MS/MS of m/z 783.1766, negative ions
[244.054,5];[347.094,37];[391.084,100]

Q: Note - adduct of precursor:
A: [2M-H]-
Q: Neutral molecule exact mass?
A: 392.0921
Q: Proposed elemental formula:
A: C20H13FN4O4
Q: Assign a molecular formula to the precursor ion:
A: C40H25F2N8O8-
Q: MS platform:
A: Bruker timsTOF Pro 2
Q: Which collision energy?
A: 20 eV
Q: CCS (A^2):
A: 269.2
